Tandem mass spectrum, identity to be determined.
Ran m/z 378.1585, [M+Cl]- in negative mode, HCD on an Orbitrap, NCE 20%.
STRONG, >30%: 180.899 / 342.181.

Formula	C19H25N3O3
Smiles	COC(=O)C1=C(C)NC2=C(C(=O)CC(C)(C)C2)C1c1cnn(C)c1C
